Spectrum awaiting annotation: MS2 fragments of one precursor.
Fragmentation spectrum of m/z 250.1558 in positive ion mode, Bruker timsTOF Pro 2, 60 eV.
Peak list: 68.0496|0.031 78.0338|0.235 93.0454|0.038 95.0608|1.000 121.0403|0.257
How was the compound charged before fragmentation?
[M+H]+
Give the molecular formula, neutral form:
C13H19N3O2
Resolved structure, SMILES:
O=C(NCC1(O)CCCCC1)Nc1ccncc1
Identify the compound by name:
3-[(1-hydroxycyclohexyl)methyl]-1-(pyridin-4-yl)urea
